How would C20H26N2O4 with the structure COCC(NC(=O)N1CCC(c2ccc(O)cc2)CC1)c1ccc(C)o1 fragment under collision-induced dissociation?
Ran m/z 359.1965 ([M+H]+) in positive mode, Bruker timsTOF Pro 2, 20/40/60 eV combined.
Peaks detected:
77.039:83 79.055:102 97.065:101 107.050:478 109.065:311 111.081:56 133.065:107 139.076:999 146.073:63 161.096:253 176.071:245 204.102:781 221.129:171 277.155:387
